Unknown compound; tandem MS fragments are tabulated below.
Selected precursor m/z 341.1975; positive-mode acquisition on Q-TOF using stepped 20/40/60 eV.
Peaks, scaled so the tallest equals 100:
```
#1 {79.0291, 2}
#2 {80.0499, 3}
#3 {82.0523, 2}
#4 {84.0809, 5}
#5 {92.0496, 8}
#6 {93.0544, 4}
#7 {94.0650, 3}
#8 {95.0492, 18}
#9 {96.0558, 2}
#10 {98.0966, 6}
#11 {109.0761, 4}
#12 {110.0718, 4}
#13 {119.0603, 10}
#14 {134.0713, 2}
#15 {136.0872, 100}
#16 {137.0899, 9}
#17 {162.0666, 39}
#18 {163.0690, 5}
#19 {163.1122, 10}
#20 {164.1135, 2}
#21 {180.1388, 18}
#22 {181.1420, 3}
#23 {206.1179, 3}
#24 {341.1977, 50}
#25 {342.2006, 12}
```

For [M+H]+ the neutral molecule weighs 341.1975 - 1.0073 = 340.1902.
Taking C19H24N4O2 from the 38 candidates at 10 ppm (+0.9 ppm error, RDBE 10).
Here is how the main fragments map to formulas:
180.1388 C11H18NO+, loss of C8H7N3O
163.1122 C11H15O+, loss of C8H10N4O
162.0666 C8H8N3O+, loss of C11H17NO
136.0872 C7H10N3+, loss of C12H15NO2
95.0492 C6H7O+, loss of C13H18N4O
Fragments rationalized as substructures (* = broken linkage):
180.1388 *N1CCCCCC1c1ccc(C)o1
163.1122 *CCCCCC(*)c1ccc(C)o1
162.0666 *C(=O)Nc1ccc(C2CC2)nn1
136.0872 *Nc1ccc(C2CC2)nn1
What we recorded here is N-(6-cyclopropylpyridazin-3-yl)-2-(5-methylfuran-2-yl)azepane-1-carboxamide, with formula C19H24N4O2 and SMILES c1(C2CCCCCN2C(=O)Nc2ccc(C3CC3)nn2)ccc(C)o1.
Isomeric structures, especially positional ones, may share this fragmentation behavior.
